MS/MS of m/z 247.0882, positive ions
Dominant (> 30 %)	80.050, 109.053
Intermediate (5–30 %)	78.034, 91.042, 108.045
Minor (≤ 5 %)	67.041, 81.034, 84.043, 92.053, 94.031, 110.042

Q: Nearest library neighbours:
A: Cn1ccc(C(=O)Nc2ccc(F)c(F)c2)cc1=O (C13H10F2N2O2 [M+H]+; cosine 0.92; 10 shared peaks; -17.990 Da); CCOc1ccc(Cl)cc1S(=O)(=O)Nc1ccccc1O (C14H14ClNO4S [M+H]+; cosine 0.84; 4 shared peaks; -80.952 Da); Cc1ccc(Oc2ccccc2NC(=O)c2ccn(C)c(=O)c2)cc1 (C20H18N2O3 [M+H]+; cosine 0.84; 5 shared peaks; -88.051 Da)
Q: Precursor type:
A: [M+H]+
Q: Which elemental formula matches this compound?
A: C13H11FN2O2
Q: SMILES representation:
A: O=C(Nc1ccc(F)cc1)c1ccn(C)c(=O)c1
Q: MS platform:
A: Bruker timsTOF Pro 2
Q: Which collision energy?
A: 60 eV
Q: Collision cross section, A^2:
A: 157.6
